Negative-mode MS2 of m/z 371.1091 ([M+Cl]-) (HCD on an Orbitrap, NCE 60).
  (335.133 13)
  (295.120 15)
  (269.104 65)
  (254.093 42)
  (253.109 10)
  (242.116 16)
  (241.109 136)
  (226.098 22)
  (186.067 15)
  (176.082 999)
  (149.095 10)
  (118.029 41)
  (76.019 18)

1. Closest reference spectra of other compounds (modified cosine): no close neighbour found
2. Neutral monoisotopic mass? 336.1398
3. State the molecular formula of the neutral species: C16H18F2N4O2
4. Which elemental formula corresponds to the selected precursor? C16H18ClF2N4O2-
5. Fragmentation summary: 269.104 C14H13N4O2-; 254.093 C14H12N3O2-; 241.109 C13H13N4O-; 176.082 C9H10N3O-; 118.029 C7H4NO-
6. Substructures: amide, pyridine, pyrazole
7. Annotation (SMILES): c1(C(=O)Nc2cc(C3CCCC3)[nH]n2)ccc(OCC(F)F)nc1
